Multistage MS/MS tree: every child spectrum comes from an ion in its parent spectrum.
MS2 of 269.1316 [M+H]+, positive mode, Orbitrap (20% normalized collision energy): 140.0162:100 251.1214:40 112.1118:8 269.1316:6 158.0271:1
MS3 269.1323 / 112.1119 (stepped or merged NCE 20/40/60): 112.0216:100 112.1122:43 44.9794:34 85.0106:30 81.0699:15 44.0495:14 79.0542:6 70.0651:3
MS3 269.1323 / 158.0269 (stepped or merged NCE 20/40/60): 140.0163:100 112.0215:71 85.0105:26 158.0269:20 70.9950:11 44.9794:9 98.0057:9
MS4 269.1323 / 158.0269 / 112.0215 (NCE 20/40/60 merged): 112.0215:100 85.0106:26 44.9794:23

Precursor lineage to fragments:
C13H21N2O2S+, minus C6H7NO2S gives C7H14N+
1. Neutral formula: C13H20N2O2S
2. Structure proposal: CN(CC1(O)CCCC1)C(=O)CCc1cscn1
